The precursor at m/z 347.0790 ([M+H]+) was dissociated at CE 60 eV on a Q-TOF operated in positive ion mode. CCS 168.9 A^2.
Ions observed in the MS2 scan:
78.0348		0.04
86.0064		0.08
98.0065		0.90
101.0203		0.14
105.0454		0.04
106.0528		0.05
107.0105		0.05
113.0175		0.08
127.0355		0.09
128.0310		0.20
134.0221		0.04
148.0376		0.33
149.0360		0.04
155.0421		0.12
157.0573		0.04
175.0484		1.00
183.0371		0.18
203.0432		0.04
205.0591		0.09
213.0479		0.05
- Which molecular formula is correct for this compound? C13H13F3N4O2S
- Proposed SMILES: O=C(Cn1nc(C(F)(F)F)c2c1CCOC2)NCc1nccs1
